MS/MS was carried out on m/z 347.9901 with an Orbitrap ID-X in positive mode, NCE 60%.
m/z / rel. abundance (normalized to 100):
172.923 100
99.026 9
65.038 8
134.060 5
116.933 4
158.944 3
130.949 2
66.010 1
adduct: [M+H]+
formula: C12H14BrNO4S
smiles: COC(=O)CSC1CCN(C(=O)c2ccc(Br)o2)C1
